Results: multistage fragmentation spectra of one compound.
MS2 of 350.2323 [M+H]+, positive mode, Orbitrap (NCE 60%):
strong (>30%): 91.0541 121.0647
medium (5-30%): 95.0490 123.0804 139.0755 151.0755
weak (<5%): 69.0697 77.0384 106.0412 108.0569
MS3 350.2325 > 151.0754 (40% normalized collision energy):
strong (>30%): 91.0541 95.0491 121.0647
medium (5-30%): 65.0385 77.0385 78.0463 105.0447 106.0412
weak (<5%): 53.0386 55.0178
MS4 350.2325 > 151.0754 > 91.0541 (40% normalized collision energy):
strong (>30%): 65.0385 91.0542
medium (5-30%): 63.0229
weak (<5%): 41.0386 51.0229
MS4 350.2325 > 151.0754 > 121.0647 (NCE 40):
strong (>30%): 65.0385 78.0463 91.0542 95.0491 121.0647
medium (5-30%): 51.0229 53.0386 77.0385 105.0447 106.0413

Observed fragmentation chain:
C20H32NO4+ -(C11H21NO2)-> C9H11O2+ -(C2H4O2)-> C7H7+
C20H32NO4+ -(C11H21NO2)-> C9H11O2+ -(CH2O)-> C8H9O+
Anyone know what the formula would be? C20H31NO4. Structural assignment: N(CCO)(Cc1cc(OC)ccc1OC)C(=O)CC1CCCCCC1.
